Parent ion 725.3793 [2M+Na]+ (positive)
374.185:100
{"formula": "C21H25N3O2", "precursor_ion": "C42H50N6NaO4+", "fragments": "374.185 C21H25N3NaO2+", "instrument": "Bruker timsTOF Pro 2", "collision_energy": "stepped 20/40/60 eV", "ccs": "276.8"}
